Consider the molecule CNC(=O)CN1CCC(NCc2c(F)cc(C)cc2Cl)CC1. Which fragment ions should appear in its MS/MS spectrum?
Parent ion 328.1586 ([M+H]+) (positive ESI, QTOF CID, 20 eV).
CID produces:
**tall** 155.118 [C8H15N2O+]	328.159 [C16H24ClFN3O+]
**medium** 96.081 [C6H10N+]	101.071 [C4H9N2O+]
**short** 124.076 [C7H10NO+]	269.121 [C14H19ClFN2+]
